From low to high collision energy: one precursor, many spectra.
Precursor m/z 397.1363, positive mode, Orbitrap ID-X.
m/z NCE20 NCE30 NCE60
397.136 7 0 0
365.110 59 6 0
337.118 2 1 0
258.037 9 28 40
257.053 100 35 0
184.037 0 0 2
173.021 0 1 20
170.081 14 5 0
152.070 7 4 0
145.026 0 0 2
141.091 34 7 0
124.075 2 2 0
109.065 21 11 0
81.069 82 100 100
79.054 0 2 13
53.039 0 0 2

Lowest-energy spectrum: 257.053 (C11H8F3N2O2+) on top. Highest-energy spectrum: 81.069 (C6H9+) on top.
{"adduct": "[M+H]+", "fragments": "365.110 C18H16F3N2O3+; 257.053 C11H8F3N2O2+; 170.081 C8H12NO3+; 141.091 C8H13O2+; 109.065 C7H9O+; 81.069 C6H9+; 79.054 C6H7+", "formula": "C19H19F3N2O4", "smiles": "COC(=O)C1CCC(NC(=O)c2cc(-c3ccccc3C(F)(F)F)on2)CC1"}
